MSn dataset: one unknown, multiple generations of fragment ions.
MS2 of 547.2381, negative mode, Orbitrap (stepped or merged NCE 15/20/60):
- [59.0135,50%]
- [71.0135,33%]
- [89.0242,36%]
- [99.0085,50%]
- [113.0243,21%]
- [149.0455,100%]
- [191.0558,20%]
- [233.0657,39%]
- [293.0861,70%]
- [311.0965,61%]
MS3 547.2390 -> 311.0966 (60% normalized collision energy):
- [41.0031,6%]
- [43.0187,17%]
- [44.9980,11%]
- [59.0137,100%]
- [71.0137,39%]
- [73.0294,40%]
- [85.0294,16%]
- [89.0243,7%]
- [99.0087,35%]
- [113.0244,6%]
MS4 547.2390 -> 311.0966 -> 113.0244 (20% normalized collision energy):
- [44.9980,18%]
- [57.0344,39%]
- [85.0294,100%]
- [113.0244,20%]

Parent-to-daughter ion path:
C25H39O13- -(C14H20O3)-> C11H19O10- -(C6H14O7)-> C5H5O3-
Which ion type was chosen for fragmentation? [M+HCOO]-. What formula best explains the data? C24H38O11. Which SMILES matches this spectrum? CC1=CC(=O)CC(C)(C)C1C=CC(C)OC1OC(CO)C(O)C(O)C1OC1OCC(O)(CO)C1O. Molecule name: Salvionoside B. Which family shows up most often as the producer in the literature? Fabaceae.
